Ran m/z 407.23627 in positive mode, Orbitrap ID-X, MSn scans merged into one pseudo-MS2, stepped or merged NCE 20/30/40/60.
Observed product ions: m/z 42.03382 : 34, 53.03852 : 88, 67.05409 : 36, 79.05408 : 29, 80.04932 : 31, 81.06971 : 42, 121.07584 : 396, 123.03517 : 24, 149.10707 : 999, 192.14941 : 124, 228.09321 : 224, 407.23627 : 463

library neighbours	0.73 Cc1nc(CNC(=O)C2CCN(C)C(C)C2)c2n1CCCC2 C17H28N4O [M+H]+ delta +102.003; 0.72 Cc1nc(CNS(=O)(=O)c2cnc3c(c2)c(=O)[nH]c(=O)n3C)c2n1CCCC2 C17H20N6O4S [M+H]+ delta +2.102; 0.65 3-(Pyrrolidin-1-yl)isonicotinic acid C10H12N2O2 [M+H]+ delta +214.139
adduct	[M+H]+
formula	C23H27FN6
fragments	228.09321 C13H11FN3+, 192.14941 C11H18N3+, 149.10707 C9H13N2+, 121.07584 C7H9N2+, 53.03852 C4H5+
smiles	CN(Cc1c2c(nn1C)CCCC2)C1CN(c2ccc(-c3ccc(F)cc3)nn2)C1
